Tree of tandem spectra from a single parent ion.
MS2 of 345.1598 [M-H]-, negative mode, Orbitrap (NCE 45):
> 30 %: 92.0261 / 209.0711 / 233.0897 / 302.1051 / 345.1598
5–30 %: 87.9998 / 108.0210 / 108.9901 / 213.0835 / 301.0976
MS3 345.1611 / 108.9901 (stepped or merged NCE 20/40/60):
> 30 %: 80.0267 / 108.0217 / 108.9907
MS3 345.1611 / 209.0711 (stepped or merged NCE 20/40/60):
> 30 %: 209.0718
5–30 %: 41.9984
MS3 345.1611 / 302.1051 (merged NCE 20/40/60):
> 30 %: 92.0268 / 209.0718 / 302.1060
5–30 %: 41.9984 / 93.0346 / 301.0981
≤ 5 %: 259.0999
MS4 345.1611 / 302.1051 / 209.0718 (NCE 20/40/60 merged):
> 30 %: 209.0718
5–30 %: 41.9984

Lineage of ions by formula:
C22H21N2O2-, minus C9H12O gives C13H9N2O-
C22H21N2O2-, minus C3H7 gives C19H14N2O2-, minus C6H5O gives C13H9N2O-
Formula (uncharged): C22H22N2O2. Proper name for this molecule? 3-propoxy-N-[4-(pyridin-4-ylmethyl)phenyl]benzamide. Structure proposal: c1cnccc1Cc1ccc(NC(=O)c2cccc(OCCC)c2)cc1.
